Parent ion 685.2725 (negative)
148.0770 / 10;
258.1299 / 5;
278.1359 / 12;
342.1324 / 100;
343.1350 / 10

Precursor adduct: [2M-H]-
What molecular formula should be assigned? C17H20F3NO3
Proposed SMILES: O=C(CCc1ccc(C(=O)O)cc1)NC1CCCC(C(F)(F)F)C1
Instrument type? Bruker timsTOF Pro 2
Which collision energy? 20/40/60 eV combined
Collision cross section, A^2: 251.0
